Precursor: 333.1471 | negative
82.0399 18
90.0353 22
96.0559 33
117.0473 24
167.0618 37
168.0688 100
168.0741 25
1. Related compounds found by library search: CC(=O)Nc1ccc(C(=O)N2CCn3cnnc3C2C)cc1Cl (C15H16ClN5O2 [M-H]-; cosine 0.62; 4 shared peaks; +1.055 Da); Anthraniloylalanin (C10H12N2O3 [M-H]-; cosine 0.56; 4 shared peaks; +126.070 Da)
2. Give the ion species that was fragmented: [M-H]-
3. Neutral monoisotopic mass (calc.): 334.1542
4. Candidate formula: C18H18N6O
5. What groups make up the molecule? amide, aniline nitrogen, benzene ring, pyridine
6. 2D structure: Cc1nc2n(n1)CCN(C(=O)c1ccc(Nc3ccncc3)cc1)C2
7. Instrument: Bruker timsTOF Pro 2
8. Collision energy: 60 eV
9. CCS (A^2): 215.8
